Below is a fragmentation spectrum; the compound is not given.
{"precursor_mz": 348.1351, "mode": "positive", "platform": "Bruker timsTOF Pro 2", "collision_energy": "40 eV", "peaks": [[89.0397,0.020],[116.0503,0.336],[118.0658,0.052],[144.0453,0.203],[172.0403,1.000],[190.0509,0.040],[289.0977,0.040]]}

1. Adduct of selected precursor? [M+H]+
2. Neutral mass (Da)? 347.1270
3. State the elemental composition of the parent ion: C20H18N3O3+
4. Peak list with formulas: 172.0403 C10H6NO2+, 144.0453 C9H6NO+, 116.0503 C8H6N+
5. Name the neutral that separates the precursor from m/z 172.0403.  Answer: C10H12N2O
6. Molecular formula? C20H17N3O3
7. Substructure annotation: amide, benzene ring
8. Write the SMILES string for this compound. CNC(=O)C1Cc2ccccc2N1C(=O)c1coc(-c2ccccc2)n1
